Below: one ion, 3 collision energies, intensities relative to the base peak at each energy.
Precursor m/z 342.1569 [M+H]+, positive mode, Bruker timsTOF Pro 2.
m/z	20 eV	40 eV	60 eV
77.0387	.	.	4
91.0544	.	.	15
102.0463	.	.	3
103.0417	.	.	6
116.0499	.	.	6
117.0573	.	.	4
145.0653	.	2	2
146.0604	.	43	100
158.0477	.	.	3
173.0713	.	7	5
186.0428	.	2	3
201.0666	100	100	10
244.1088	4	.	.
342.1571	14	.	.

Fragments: 201.0666 C11H9N2O2+, 91.0544 C7H7+
Formula: C17H19N5O3
Name: N-[(3-ethyl-1,2,4-oxadiazol-5-yl)methyl]-3-(4-methoxyphenyl)-N-methyl-1H-pyrazole-5-carboxamide
Smiles: CCc1noc(CN(C)C(=O)c2cc(-c3ccc(OC)cc3)n[nH]2)n1
